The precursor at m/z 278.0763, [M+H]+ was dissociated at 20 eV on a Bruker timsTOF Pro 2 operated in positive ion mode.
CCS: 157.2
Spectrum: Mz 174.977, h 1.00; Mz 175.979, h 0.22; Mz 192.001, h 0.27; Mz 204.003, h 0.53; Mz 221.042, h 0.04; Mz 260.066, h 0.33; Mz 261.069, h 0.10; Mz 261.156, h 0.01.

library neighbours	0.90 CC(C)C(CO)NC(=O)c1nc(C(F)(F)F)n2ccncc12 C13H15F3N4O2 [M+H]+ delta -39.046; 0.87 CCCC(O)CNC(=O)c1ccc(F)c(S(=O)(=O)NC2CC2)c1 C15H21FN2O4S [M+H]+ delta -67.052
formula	C12H14ClF2NO2
precursor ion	C12H15ClF2NO2+
fragments	260.066 C12H13ClF2NO+, 204.003 C8H5ClF2NO+, 174.977 C7H2ClF2O+
neutral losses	H2O (water) to 260.066
smiles	CCC(O)CCNC(=O)c1cc(F)c(Cl)cc1F
